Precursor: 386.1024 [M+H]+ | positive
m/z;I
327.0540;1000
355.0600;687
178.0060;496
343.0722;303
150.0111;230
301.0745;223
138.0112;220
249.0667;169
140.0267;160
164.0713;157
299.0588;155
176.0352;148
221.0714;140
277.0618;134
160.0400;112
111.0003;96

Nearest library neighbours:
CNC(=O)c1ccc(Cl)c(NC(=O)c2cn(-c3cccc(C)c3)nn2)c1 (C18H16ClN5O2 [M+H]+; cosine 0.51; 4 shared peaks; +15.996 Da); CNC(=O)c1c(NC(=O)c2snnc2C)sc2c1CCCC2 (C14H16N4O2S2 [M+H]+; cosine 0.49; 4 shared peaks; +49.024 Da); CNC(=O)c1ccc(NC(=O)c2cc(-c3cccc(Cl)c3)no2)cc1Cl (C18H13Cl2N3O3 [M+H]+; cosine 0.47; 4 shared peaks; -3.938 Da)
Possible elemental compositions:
C13H25Cl2F3NO2P (-0.2 ppm), C18H16ClN5O3 (+2.5 ppm), C12H17F2N3O9 (+4.8 ppm), C13H22ClF2N5S2 (-5.7 ppm), C18H19Cl2F2N3 (+7.0 ppm); 151 CHNOPSFCl formulas within 10 ppm
What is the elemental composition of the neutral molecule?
C18H16ClN5O3
Identify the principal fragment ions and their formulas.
355.0600 C17H12ClN4O3+; 176.0352 C9H6NO3+; 164.0713 C9H10NO2+
NEUTRAL_LOSSES:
CH5N (methylamine) to 355.0600
Inferred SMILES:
n1nc(C(=O)Nc2cc(C(=O)NC)ccc2OC)cn1-c1ccccc1Cl
Annotated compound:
1-(2-chlorophenyl)-N-[2-methoxy-5-(methylcarbamoyl)phenyl]-1H-1,2,3-triazole-4-carboxamide
MS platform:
Bruker timsTOF Pro 2
Collision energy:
20/40/60 eV combined
CCS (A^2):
199.7
